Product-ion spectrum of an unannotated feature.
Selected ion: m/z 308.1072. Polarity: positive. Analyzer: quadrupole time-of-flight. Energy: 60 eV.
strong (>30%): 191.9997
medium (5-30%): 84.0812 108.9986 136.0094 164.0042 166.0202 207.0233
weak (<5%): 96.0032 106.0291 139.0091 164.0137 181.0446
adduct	[M+H]+
neutral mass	307.0991
precursor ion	C14H18N3O3S+
fragments	191.9997 C8H4N2O2S+, 166.0202 C7H6N2OS+, 164.0042 C7H4N2OS+, 136.0094 C6H4N2S+, 84.0812 C5H10N+
diagnostic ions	84.0812 = tetrahydropyridinium (piperidine type)
formula	C14H17N3O3S
rdbe	8
groups	alcohol; methoxy; urea; benzene ring; piperidine; thiazole
smiles	c1ccc2sc(NC(=O)N3CCC(O)CC3)nc2c1OC
